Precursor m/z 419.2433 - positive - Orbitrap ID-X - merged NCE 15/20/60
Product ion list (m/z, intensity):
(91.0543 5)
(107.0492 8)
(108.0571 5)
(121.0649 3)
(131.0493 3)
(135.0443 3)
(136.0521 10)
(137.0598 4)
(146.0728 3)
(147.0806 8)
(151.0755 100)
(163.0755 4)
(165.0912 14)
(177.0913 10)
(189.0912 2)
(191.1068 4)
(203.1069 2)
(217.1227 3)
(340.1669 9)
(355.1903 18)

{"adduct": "[M+H]+", "neutral_mass": "418.2355", "precursor_ion": "C24H35O6+", "fragments": "355.1903 C22H27O4+, 165.0912 C10H13O2+, 151.0755 C9H11O2+", "diagnostic_ions": "107.0492 = hydroxybenzyl, 91.0543 = benzyl/tropylium", "formula": "C24H34O6", "rdbe": "8", "class": "Dibenzylbutane lignans", "np_class": "Shikimates and Phenylpropanoids > Lignans > Dibenzylbutane lignans", "groups": "methoxy, benzene ring", "name": "Phyllanthin", "smiles": "c1(CC(COC)C(COC)Cc2ccc(OC)c(OC)c2)ccc(OC)c(OC)c1"}
